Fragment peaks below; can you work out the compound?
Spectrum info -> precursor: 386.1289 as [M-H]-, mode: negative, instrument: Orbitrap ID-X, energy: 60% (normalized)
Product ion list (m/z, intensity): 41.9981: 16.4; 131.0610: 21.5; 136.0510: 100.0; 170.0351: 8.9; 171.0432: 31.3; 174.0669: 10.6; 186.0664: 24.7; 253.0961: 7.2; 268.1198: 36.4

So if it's [M-H]-, the molecule itself is 386.1289 + 1.0073 = 387.1362 Da.
Of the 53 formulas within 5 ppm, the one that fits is C18H21N5O3S (-0.9 ppm, RDBE 11).
Fragment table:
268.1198 C14H14N5O-, loss of C4H6O2S
136.0510 C6H6N3O-, loss of C12H14N2O2S
131.0610 C8H7N2-, loss of C10H13N3O3S
41.9981 CNO-, loss of C17H20N4O2S; cyanate
Fragment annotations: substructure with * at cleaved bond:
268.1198 *n1nc(C)c(NC(=O)c2ccc3c(c2)ncn3C)c1C
136.0510 *C(=O)Nc1c(C)nn(*)c1C
131.0610 *c1ccc2c(c1)ncn2C
Conclusion: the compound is Cc1nn(C2CCS(=O)(=O)C2)c(C)c1NC(=O)c1ccc2c(c1)ncn2C, formula C18H21N5O3S.
